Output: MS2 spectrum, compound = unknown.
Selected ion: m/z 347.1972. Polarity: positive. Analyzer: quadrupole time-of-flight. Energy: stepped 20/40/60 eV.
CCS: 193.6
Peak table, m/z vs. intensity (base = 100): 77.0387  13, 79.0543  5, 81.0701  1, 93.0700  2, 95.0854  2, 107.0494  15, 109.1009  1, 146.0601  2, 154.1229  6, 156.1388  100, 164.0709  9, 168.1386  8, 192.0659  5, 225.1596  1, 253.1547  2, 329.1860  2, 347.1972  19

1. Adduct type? [M+H]+
2. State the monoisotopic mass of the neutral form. 346.1893
3. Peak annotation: 192.0659 C10H10NO3+, 168.1386 C10H18NO+, 164.0709 C9H10NO2+, 156.1388 C9H18NO+, 154.1229 C9H16NO+, 107.0494 C7H7O+, 79.0543 C6H7+, 77.0387 C6H5+
4. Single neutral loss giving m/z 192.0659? C9H17NO
5. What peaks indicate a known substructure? 77.0387 = phenyl
6. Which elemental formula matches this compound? C19H26N2O4
7. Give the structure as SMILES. O=C(COc1ccccc1)NCC(=O)N1CCC(C2CCOCC2)C1
8. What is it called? N-{2-[3-(oxan-4-yl)pyrrolidin-1-yl]-2-oxoethyl}-2-phenoxyacetamide
